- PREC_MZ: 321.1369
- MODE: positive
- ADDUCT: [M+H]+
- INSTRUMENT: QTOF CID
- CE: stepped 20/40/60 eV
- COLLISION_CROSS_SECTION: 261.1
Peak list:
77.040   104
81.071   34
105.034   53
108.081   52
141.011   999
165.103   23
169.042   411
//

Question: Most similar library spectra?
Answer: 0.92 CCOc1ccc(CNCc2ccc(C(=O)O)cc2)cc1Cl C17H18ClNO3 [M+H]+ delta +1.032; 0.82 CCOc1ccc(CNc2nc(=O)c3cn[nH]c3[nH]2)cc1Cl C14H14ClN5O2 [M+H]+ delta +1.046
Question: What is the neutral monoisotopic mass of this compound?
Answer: 320.1292
Question: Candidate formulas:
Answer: C17H21ClN2O2 (+1.5 ppm), C14H22ClFN2O3 (-2.1 ppm), C15H20N4O2S (-3.4 ppm), C11H22F2O8 (+4.2 ppm), C10H18ClFN8O (+6.3 ppm); 50 CHNOPSFCl formulas within 10 ppm
Question: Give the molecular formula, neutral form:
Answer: C17H21ClN2O2
Question: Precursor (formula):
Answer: C17H22ClN2O2+
Question: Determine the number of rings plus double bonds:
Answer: 8
Question: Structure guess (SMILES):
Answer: O=C(NCc1ccc(OCC)c(Cl)c1)C1(C#N)CCCCC1
